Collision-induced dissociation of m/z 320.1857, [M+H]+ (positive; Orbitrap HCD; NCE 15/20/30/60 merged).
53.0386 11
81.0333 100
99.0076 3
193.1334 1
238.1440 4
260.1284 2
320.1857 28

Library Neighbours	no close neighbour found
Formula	C18H25NO4
Fragments	238.1440 C13H20NO3+, 81.0333 C5H5O+, 53.0386 C4H5+
Smiles	CCCOC(=O)C1C2C=CC3(CN(C4CCCCC4)C(=O)C13)O2
